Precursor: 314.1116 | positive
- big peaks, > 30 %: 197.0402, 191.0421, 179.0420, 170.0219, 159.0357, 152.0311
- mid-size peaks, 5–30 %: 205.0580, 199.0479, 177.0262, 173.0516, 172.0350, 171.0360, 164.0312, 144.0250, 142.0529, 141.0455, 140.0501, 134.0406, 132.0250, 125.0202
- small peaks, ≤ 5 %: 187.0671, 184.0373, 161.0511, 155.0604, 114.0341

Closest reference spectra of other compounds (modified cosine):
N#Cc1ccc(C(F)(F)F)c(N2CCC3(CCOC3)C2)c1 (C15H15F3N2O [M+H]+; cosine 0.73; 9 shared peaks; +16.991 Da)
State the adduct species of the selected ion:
[M+H]+
Possible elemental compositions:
C9H20FN5O2S2 (+0.3 ppm), C14H14F3N3O2 (+1.6 ppm), C11H15F4N3O3 (-2.0 ppm), C11H21ClFN3O2S (+5.2 ppm), C10H21Cl2N5O2 (-9.3 ppm); 46 CHNOPSFCl formulas within 10 ppm
Determine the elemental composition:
C14H14F3N3O2
Interpreted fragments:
191.0421 C10H5F2N2+; 179.0420 C9H5F2N2+; 177.0262 C9H3F2N2+; 170.0219 C8H3F3N+; 159.0357 C9H4FN2+; 152.0311 C8H4F2N+; 134.0406 C8H5FN+; 125.0202 C7H3F2+
Functional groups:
amide; aniline nitrogen; nitrile; benzene ring; morpholine; trifluoromethyl
Give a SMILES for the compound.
CNC(=O)C1CN(c2cc(C#N)ccc2C(F)(F)F)CCO1
Instrument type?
Bruker timsTOF Pro 2
Which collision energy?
60 eV
Collision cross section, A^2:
164.1
